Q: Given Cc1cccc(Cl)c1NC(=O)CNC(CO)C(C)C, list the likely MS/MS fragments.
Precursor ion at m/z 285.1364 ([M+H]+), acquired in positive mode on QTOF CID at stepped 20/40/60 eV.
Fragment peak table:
- 0-5%: 69.0703	77.0391	79.0545
- 5-30%: 106.0653	142.0422	285.1368
- 30-100%: 116.1074
Ion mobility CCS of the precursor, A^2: 165.9
